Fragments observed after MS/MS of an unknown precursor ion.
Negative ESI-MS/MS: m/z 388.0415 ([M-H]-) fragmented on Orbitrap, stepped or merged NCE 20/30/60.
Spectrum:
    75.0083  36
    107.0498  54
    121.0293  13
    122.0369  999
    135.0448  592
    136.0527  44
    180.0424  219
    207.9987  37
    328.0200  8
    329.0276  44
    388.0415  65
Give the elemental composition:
C19H16ClNO4S
Groups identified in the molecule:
carboxylic acid, benzene ring, thiazole, aryl chloride
Resolved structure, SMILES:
Cc1cc(OCc2nc(-c3ccccc3Cl)cs2)ccc1OCC(=O)O
